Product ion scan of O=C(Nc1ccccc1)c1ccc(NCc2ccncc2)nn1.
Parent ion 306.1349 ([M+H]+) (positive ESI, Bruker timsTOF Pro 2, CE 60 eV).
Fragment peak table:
Major, over 30%: 107.0609 [C6H7N2+]; 93.0586 [C6H7N+]; 92.0507 [C6H6N+]; 80.0506 [C5H6N+]
Moderate, 5 to 30%: 155.0615; 78.0353 [C5H4N+]; 77.0395 [C6H5+]
Minor, up to 5%: 167.0498
